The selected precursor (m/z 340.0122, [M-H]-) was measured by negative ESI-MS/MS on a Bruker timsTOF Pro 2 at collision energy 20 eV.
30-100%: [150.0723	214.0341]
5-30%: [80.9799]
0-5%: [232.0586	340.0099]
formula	C14H12FNO4S2
fragments	214.0341 C9H9FNO2S-; 150.0723 C9H9FN-; 80.9799 C4HS-
groups	carboxylic acid, aniline nitrogen, sulfonamide, benzene ring, thiophene, aryl fluoride
smiles	O=C(O)c1csc(S(=O)(=O)N2CCCc3ccc(F)cc32)c1
